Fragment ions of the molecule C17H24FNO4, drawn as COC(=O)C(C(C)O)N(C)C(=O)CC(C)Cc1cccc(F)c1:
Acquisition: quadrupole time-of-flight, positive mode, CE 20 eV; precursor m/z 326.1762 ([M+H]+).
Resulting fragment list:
148.0972 999
130.0869 436
179.0873 241
308.1668 89
326.1774 74
109.0457 51
88.0763 49
161.0769 42
CCS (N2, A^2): 172.8
